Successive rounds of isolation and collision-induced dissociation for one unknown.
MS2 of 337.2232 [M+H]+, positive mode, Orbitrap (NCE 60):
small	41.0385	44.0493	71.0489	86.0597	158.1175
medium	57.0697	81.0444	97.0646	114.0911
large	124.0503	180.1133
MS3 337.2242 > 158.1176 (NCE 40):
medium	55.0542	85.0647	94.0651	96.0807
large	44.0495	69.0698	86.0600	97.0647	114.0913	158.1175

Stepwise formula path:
C17H29N4O3+ -(C9H13N3O)-> C8H16NO2+
{"formula": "C17H28N4O3", "smiles": "CCCCn1ncc(NC(=O)N2CCOCC2C2CCCO2)c1C"}
